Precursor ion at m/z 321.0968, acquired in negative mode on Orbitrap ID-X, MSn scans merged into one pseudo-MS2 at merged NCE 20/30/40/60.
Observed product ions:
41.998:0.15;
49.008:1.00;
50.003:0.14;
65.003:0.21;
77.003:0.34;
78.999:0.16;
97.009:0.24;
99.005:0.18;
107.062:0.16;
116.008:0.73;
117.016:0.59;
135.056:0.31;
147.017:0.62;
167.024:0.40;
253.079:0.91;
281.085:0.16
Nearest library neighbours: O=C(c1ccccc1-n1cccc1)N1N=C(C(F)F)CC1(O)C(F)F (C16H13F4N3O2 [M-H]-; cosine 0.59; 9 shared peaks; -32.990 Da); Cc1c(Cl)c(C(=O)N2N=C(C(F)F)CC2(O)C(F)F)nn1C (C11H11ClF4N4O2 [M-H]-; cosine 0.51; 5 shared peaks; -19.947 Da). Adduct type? [M-H]-. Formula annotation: C12H14F4N4O2. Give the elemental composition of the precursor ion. C12H13F4N4O2-. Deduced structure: Cc1cc(C)n(CC(=O)N2N=C(C(F)F)CC2(O)C(F)F)n1.
